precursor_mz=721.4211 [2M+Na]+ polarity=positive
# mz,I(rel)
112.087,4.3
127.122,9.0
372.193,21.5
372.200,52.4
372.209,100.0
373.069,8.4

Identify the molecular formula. C19H28FN3O2
Peak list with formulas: 127.122 C7H15N2+, 112.087 C5H10N3+
What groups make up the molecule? amide; tertiary amine; benzene ring; piperazine; aryl fluoride
Proposed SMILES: CC(C(=O)Nc1ccc(F)cc1OC1CCCC1)N1CCN(C)CC1
Name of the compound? N-[2-(cyclopentyloxy)-4-fluorophenyl]-2-(4-methylpiperazin-1-yl)propanamide
MS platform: Bruker timsTOF Pro 2
CE: 60 eV
Collision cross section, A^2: 274.2
